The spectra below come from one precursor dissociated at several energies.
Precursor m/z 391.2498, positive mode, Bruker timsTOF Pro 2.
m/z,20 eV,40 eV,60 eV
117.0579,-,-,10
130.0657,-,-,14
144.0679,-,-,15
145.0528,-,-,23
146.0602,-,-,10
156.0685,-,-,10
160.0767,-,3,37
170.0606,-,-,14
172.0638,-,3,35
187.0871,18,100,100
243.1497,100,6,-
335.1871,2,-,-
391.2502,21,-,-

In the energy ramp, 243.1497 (C15H19N2O+) starts as the base peak and 187.0871 (C11H11N2O+) ends as it.
- How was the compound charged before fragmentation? [M+H]+
- Annotate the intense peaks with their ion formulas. 243.1497 C15H19N2O+, 187.0871 C11H11N2O+, 172.0638 C10H8N2O+, 170.0606 C11H8NO+, 144.0679 C9H8N2+, 130.0657 C9H8N+, 117.0579 C8H7N+
- Which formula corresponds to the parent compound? C24H30N4O
- Predicted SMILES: c1ccc(OC)cc1-c1nn(C(C)(C)C)cc1CN1CCCC1c1ccncc1
- Exam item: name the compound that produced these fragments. 4-(1-{[1-tert-butyl-3-(3-methoxyphenyl)-1H-pyrazol-4-yl]methyl}pyrrolidin-2-yl)pyridine
